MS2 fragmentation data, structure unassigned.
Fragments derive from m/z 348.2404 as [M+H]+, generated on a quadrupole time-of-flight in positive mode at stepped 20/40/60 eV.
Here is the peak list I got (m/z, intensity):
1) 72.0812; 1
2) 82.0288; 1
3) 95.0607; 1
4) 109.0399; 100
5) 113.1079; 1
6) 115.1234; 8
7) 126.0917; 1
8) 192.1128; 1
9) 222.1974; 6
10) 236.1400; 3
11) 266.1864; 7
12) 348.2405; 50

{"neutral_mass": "347.2321", "precursor_ion": "C18H30N5O2+", "fragments": "266.1864 C14H24N3O2+; 236.1400 C12H18N3O2+; 222.1974 C13H24N3+; 115.1234 C6H15N2+; 109.0399 C5H5N2O+", "formula": "C18H29N5O2", "groups": "amide; tertiary amine; piperidine; piperazine; pyrazole", "smiles": "CCN1CCN(C(=O)CC2CCN(C(=O)c3cnn(C)c3)CC2)CC1", "name": "1-(4-ethylpiperazin-1-yl)-2-[1-(1-methyl-1H-pyrazole-4-carbonyl)piperidin-4-yl]ethan-1-one"}
